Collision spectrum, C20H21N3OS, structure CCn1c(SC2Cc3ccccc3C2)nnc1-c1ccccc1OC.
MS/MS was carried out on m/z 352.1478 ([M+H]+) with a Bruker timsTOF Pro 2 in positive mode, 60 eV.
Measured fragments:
       m/z    rel_int
---------------------
    75.001          7
    91.055         11
   104.050          6
   107.050         18
   115.055         17
   117.070         15
   120.045         35
   133.053         10
   134.059         32
   193.031        100
   195.027          6
   204.060          9
   206.039          6
   208.055         27
   220.055         19
   236.086          6
Ion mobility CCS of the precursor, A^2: 185.2
